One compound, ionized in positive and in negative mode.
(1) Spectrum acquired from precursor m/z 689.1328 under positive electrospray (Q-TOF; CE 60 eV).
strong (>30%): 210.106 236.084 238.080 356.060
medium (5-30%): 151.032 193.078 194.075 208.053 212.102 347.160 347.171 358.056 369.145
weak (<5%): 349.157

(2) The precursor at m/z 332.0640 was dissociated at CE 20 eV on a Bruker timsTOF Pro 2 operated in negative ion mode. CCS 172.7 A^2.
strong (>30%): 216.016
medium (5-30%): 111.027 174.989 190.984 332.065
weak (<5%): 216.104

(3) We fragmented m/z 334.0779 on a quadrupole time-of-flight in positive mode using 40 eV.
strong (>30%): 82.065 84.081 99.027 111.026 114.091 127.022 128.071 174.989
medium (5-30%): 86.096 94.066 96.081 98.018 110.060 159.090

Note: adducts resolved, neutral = 333.0718 from 689.1328 as [2M+Na]+, 333.0713 from 332.0640 as [M-H]-, 333.0706 from 334.0779 as [M+H]+.
{"formula": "C13H19NO5S2", "fragments": "from the [2M+Na]+ precursor, 356.060 C13H19NNaO5S2+", "smiles": "Cc1cc(C)c(S(=O)(=O)N2CC(C)(C)OCC2C(=O)O)s1", "name": "4-[(3,5-dimethylthiophen-2-yl)sulfonyl]-6,6-dimethylmorpholine-3-carboxylic acid"}
